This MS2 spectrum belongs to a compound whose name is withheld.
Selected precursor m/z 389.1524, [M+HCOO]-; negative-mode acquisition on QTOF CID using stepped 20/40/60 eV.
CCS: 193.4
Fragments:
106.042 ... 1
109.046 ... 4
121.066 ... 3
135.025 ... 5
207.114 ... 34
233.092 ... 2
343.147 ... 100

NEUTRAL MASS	344.1536
PRECURSOR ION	C20H22FN2O5-
FRAGMENTS	343.147 C19H20FN2O3-; 207.114 C11H15N2O2-; 135.025 C8H4FO-; 121.066 C8H9O-; 109.046 C7H6F-
NEUTRAL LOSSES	CH2O2 (formic acid from the adduct) to 343.147
FORMULA	C19H21FN2O3
RDBE	10
GROUPS	amide; methoxy; benzene ring; aryl fluoride
SMILES	COc1ccc(C(=O)NCCNC(=O)Cc2ccc(F)cc2)c(C)c1
